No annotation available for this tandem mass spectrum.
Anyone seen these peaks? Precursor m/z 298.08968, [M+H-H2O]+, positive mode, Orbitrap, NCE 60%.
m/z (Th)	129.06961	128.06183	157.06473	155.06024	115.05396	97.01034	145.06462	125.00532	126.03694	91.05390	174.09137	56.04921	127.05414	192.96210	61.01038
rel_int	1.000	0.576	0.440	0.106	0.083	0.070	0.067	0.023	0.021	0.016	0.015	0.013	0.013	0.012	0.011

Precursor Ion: C17H16NO2S+
Formula: C17H17NO3S
Groups: amide, alcohol, benzene ring, furan, thiophene
Smiles: O=C(Cc1cccs1)NCCC(O)c1cc2ccccc2o1
